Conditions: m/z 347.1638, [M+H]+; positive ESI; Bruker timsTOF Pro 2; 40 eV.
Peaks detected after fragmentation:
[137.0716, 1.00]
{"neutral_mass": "346.1560", "candidate_formulas": "C11H22F4N6S (+0.7 ppm), C18H23ClN4O (+1.4 ppm), C13H28F2N2O2S2 (+1.4 ppm), C16H28ClN2O2P (-3.4 ppm), C11H19F5N6O (+7.1 ppm); 64 CHNOPSFCl formulas within 10 ppm", "formula": "C18H23ClN4O", "precursor_ion": "C18H24ClN4O+", "groups": "amide, aniline nitrogen, benzene ring, pyrrolidine, pyrazole, aryl chloride", "smiles": "Cc1nn(C)c(C)c1C(=O)NCC1CCN(c2ccc(Cl)cc2)C1"}
